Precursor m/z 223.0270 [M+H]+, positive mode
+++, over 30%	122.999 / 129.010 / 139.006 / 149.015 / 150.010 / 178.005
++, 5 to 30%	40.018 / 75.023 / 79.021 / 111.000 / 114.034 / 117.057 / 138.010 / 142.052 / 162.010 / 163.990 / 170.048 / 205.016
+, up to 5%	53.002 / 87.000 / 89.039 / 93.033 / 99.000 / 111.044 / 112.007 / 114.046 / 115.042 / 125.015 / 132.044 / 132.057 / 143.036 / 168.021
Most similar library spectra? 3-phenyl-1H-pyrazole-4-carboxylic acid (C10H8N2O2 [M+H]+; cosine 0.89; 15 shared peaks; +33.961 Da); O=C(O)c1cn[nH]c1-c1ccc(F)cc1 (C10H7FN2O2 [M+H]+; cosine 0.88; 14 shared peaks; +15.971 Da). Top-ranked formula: C10H7ClN2O2. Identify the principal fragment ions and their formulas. 205.016 C10H6ClN2O+, 142.052 C9H6N2+, 111.000 C6H4Cl+. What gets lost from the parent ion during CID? H2O (water) to 205.016. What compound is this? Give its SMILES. O=C(O)c1cn[nH]c1-c1cccc(Cl)c1. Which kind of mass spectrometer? Orbitrap ID-X. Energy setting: NCE 60.
